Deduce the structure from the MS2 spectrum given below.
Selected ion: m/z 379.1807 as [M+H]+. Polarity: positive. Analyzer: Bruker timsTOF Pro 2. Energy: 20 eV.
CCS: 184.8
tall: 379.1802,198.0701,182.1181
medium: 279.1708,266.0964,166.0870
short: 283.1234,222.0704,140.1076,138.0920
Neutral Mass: 378.1726
Precursor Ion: C18H27N4O3S+
Fragments: 279.1708 C15H23N2O3+; 198.0701 C8H12N3OS+; 182.1181 C10H16NO2+
Formula: C18H26N4O3S
Rdbe: 8
Groups: amide, pyrrolidine, thiazole
Smiles: CC(CC(=O)N1CCCC1C(=O)Nc1nccs1)NC(=O)C1CCCC1
Name: 1-[3-(cyclopentylformamido)butanoyl]-N-(1,3-thiazol-2-yl)pyrrolidine-2-carboxamide
